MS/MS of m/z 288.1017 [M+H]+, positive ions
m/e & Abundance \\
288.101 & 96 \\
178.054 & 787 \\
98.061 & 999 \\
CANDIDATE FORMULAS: C11H17N3O4S (+1.6 ppm), C14H16F3NS (-3.9 ppm), C17H12F3N (+7.8 ppm); 39 CHNOPSFCl formulas within 10 ppm
FORMULA: C11H17N3O4S
NAME: (2R,3S)-3-(3-cyclopropyl-1,2,4-oxadiazol-5-yl)-4-methanesulfonyl-2-methylmorpholine
SMILES: CC1OCCN(S(C)(=O)=O)C1c1nc(C2CC2)no1
INSTRUMENT: Bruker timsTOF Pro 2
COLLISION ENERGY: 20/40/60 eV combined
CCS: 158.7
